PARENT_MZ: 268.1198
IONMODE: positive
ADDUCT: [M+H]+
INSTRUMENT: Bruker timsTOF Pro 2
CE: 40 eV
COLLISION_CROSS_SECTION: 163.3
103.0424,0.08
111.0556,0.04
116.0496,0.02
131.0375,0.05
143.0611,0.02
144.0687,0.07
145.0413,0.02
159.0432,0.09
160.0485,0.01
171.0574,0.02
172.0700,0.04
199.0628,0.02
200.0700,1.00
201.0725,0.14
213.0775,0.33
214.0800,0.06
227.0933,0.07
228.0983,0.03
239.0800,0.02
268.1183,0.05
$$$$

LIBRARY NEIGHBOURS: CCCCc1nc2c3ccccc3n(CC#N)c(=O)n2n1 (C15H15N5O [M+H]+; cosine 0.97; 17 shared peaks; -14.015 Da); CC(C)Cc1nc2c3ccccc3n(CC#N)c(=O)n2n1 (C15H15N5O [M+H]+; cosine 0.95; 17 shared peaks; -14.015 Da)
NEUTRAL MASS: 267.1120
FORMULA: C14H13N5O
PRECURSOR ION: C14H14N5O+
FRAGMENTS: 227.0933 C12H11N4O+, 213.0775 C11H9N4O+, 200.0700 C10H8N4O+
SMILES: CCCc1nc2c3ccccc3n(CC#N)c(=O)n2n1
